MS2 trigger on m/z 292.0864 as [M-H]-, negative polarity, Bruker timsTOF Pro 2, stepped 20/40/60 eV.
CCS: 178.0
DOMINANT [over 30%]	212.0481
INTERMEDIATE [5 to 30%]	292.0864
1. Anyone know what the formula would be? C14H16ClN3O2
2. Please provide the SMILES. CC(C)Oc1ccc(C(=O)NCc2ncc[nH]2)c(Cl)c1
